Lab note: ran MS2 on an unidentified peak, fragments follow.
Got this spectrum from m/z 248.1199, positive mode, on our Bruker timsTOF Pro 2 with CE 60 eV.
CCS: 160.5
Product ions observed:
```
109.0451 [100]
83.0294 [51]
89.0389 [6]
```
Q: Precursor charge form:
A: [M+H]+
Q: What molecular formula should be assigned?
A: C13H14FN3O
Q: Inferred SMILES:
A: C(NCc1ccc(F)cc1)c1noc(C2CC2)n1
